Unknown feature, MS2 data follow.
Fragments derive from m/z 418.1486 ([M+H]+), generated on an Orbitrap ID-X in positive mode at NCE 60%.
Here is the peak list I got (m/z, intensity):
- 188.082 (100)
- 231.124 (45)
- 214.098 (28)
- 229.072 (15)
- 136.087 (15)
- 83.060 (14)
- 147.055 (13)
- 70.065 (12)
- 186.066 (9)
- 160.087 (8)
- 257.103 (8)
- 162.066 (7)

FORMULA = C20H18F3N5O2
SMILES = O=C(Nc1ccc(C(F)(F)F)cc1)N1CCN(c2ccc(-c3ccco3)nn2)CC1
